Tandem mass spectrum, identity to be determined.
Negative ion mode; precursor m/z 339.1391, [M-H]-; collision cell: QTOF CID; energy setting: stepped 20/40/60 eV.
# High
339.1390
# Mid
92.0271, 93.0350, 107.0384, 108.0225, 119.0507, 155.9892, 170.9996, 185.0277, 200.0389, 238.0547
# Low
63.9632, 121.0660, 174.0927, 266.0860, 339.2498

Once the [M-H]- adduct is accounted for, M = 339.1391 + 1.0073 = 340.1464 Da.
A 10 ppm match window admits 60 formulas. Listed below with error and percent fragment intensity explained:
C15H22FN4O2P -0.2 ppm, 99%
C14H18F2N6O2 +1.3 ppm, 94%
C16H24N2O4S +2.1 ppm, 100%
C9H19ClF2N10 +3.8 ppm, 95%
C10H25N6O3PS +5.1 ppm, 100%
Candidate C16H24N2O4S preferred (+2.1 ppm, RDBE 6); candidates such as C10H25N6O3PS achieve the same coverage only with more heteroatom kinds.
Going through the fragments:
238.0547 C11H12NO3S-, loss of C5H11NO
200.0389 C8H10NO3S-, loss of C8H13NO
170.9996 C6H5NO3S-, loss of C10H18NO
119.0507 C8H7O-, loss of C8H16N2O3S
107.0384 C6H5NO-, loss of C10H18NO3S
Substructures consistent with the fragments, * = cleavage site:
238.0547 *Oc1ccc(S(=O)(=O)NC2(*)CCCC2)cc1
200.0389 *NS(=O)(=O)c1ccc(OCC)cc1
170.9996 *NS(=O)(=O)c1ccc(O*)cc1
119.0507 *c1ccc(OCC)cc1
Formula C16H24N2O4S - structure CCNC(=O)C1(NS(=O)(=O)c2ccc(OCC)cc2)CCCC1.
